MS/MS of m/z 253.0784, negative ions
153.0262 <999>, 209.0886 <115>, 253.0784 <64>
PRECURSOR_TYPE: [M-H]-. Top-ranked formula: C12H12F2N2O2. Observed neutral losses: CO2 (carbon dioxide) to 209.0886. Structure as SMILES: CC(C)C(C(=O)O)n1cnc2cc(F)c(F)cc21. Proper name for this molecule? 2-(5,6-difluoro-1H-1,3-benzodiazol-1-yl)-3-methylbutanoic acid. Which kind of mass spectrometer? Orbitrap ID-X. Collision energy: 20% (normalized).
